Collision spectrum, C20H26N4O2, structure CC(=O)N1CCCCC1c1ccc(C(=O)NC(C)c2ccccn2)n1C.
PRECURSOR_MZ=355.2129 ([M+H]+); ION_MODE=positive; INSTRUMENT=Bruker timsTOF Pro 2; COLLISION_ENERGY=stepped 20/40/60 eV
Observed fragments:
mz[70.0653]=2, mz[80.0495]=3, mz[84.0808]=100, mz[106.0654]=11, mz[108.0448]=25, mz[126.0918]=62, mz[149.0715]=11, mz[150.0554]=2, mz[230.1292]=23, mz[233.1287]=25
Ion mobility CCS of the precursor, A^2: 192.6
